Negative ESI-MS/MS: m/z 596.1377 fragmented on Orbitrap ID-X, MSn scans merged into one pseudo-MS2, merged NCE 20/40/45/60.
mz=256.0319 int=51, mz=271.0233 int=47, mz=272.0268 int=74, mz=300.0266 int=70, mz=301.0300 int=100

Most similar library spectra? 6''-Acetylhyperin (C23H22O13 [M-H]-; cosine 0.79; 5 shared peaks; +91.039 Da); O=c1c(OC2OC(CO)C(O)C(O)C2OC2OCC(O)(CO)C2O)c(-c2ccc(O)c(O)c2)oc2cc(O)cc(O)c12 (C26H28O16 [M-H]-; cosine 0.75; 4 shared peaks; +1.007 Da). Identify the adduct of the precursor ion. [M]-. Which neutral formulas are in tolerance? C26H28O16 (-1.0 ppm), C20H34Cl2N2O14 (-2.6 ppm), C22H28Cl2F6N4O4 (-3.4 ppm), C29H30Cl2N6S2 (+3.5 ppm), C28H29F4N2O2PS2 (+4.6 ppm); 495 CHNOPSFCl formulas within 5 ppm. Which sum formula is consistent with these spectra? C26H28O16. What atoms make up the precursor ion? C26H28O16-. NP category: Shikimates and Phenylpropanoids / Flavonoids / Flavonols. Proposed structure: O=c1c(OC2OC(COC3OCC(O)C(O)C3O)C(O)C(O)C2O)c(-c2ccc(O)c(O)c2)oc2cc(O)cc(O)c12.
